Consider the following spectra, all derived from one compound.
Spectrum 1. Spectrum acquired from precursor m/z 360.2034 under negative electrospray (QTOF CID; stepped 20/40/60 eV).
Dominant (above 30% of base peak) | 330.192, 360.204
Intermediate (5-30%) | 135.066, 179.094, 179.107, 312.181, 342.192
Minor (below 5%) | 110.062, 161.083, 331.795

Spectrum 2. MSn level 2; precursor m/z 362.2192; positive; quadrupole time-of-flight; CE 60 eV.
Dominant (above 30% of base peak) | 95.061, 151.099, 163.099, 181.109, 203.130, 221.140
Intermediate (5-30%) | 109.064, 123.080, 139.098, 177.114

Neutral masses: 361.2107 from 360.2034 as [M-H]-; 361.2119 from 362.2192 as [M+H]+.
Chemical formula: C18H27N5O3
Which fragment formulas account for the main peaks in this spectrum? from the [M+H]+ precursor, 221.140 C11H17N4O+; 203.130 C11H15N4+; 181.109 C8H13N4O+; 163.099 C8H11N4+; 95.061 C5H7N2+
Which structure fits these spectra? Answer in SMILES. CN(C)c1cc(N2CC(O)CC2CNC(=O)CC2=CCOCC2)ncn1
